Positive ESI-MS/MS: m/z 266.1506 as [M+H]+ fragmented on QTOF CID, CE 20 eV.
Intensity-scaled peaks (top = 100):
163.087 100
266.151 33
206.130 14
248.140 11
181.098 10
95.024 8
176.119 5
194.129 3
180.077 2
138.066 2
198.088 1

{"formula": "C13H19N3O3", "smiles": "CN(CCC(=O)O)C(=O)c1ccn(C2CCCC2)n1"}
